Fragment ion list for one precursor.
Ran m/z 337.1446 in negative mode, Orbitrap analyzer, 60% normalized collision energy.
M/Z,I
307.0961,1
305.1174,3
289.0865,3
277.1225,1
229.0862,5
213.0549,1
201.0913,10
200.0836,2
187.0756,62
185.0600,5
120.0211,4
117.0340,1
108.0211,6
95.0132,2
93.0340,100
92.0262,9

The [M-H]- assignment implies a neutral mass of 337.1446 + 1.0073 = 338.1519 Da.
Got 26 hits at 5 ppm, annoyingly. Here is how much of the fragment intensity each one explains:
C21H22O4 +0.2 ppm, 99%
C14H22N6O2S -1.8 ppm, 100%
C16H23ClN4O2 +2.7 ppm, 100%
C15H23N4O3P +3.3 ppm, 100%
C14H19FN6O3 +4.8 ppm, 99%
Equal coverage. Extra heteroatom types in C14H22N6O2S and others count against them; C21H22O4 stands (+0.2 ppm, RDBE 11).
Working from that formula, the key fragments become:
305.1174 C20H17O3-, loss of methanol (CH4O)
229.0862 C14H13O3-, loss of C7H8O
201.0913 C13H13O2-, loss of C8H8O2
187.0756 C12H11O2-, loss of C9H10O2
185.0600 C12H9O2-, loss of C9H12O2
120.0211 C7H4O2-, loss of C14H17O2
93.0340 C6H5O-, loss of C15H16O3
92.0262 C6H4O-, loss of C15H17O3
Fragment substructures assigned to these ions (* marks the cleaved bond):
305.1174 *c1cc(O)c(C(C)C(=C)C)cc1C=CC(=O)c1ccc(O)cc1
120.0211 *C(=O)c1ccc(O)cc1
93.0340 *c1ccc(O)cc1
92.0262 *c1ccc(O)cc1
Structure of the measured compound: Licochalcone E, C21H22O4, C=C(C)C(C)c1cc(C=CC(=O)c2ccc(O)cc2)c(OC)cc1O.
